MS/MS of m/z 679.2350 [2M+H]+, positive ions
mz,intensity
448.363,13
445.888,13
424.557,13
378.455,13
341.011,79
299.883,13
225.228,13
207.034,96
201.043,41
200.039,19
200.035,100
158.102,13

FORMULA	C16H21NO5S
SMILES	C(=O)(NC1(C)CCCCC1C(=O)O)c1ccc(S(C)(=O)=O)cc1
INSTRUMENT	Bruker timsTOF Pro 2
COLLISION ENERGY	60 eV
CCS	239.4
